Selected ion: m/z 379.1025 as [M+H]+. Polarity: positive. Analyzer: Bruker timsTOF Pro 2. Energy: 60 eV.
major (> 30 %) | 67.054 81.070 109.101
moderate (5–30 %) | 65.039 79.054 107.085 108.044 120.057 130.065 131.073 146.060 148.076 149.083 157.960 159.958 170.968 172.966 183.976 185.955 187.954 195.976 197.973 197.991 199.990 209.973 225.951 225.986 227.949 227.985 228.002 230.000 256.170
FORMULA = C18H23BrN2O2
SMILES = O=C(NC12CCC(CC1)CC2)C1CCOC1c1cncc(Br)c1
